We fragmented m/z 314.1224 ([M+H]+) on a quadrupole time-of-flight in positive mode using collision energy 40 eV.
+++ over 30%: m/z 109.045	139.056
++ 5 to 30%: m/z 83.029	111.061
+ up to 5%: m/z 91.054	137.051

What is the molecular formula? C15H20FNO3S. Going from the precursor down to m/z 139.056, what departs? C7H13NO2S. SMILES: COc1ccc(F)cc1CS(=O)CC(=O)NC1CCCC1.
